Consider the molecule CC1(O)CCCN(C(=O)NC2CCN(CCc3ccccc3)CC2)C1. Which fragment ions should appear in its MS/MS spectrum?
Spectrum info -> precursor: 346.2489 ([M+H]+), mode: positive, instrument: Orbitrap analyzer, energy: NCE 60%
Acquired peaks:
{"Mz": [56.0493, 70.0649, 79.0539, 98.0962, 103.0539, 105.0696, 134.0963, 139.0865, 188.1435, 231.1498],
 "relInt": [4, 5, 3, 23, 2, 100, 2, 5, 10, 8],
 "assignment": ["C3H6N+", "C4H8N+", "C6H7+", "C6H12N+", "C8H7+", "C8H9+", "C9H12N+", "C7H11N2O+", "C13H18N+", "C14H19N2O+"]}
